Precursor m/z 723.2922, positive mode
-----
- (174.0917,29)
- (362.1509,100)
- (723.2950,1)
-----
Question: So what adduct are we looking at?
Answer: [2M+H]+
Question: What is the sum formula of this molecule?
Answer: C21H19N3O3
Question: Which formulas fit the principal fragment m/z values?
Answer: 362.1509 C21H20N3O3+, 174.0917 C11H12NO+
Question: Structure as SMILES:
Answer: CC(=O)N1CCC(NC(=O)c2c[nH]c(=O)c3ccccc23)c2ccccc21
Question: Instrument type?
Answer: Bruker timsTOF Pro 2
Question: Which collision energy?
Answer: 20 eV
Question: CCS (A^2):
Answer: 248.2
